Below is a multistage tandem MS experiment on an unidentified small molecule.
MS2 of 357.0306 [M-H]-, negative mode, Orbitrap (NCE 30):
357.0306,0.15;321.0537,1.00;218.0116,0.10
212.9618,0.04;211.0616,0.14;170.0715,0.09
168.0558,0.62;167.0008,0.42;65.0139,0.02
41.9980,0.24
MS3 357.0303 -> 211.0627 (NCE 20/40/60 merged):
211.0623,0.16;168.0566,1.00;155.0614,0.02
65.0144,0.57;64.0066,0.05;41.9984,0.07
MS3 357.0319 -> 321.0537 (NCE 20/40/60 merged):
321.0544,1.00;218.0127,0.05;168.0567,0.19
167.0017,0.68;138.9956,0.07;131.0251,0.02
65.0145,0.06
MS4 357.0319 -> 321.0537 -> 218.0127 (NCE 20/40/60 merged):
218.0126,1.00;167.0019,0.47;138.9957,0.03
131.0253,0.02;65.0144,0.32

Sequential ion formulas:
C17H11Cl2N4O- -(C6H4Cl2)-> C11H7N4O-
C17H11Cl2N4O- -(ClH)-> C17H10ClN4O-
1. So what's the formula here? C17H12Cl2N4O
2. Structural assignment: O=C(NN=Cc1cn[nH]c1-c1ccccc1)c1ccc(Cl)cc1Cl
